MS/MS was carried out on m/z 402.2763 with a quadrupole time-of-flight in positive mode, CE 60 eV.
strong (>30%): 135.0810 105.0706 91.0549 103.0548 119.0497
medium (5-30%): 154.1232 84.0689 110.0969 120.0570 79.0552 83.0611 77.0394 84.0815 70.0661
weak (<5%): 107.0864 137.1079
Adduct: [M+H]+
Formula: C23H35N3O3
Smiles: COCc1ccc(CN2CCN(C3CCCN(C4CCOCC4)C3=O)CC2)cc1
